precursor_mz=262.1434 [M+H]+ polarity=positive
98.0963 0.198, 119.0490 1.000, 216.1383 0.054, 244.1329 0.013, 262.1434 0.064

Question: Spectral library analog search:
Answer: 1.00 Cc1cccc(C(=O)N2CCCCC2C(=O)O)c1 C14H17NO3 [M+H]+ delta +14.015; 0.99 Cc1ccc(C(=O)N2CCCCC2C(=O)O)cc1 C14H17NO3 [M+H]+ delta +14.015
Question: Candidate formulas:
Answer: C13H21F2NS (-0.6 ppm), C15H19NO3 (-1.4 ppm), C10H20ClN5O (+1.9 ppm), C9H20N5O2P (+2.5 ppm), C8H16FN7O2 (+4.5 ppm); 7 CHNOPSFCl formulas within 5 ppm
Question: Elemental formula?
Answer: C15H19NO3
Question: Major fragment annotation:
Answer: 216.1383 C14H18NO+, 119.0490 C8H7O+, 98.0963 C6H12N+
Question: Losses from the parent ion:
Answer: CH2O2 (formic acid (or H2O + CO)) to 216.1383
Question: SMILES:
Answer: Cc1ccccc1C(=O)NC1(C(=O)O)CCCCC1
Question: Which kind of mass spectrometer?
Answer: Orbitrap ID-X
Question: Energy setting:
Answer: NCE 15
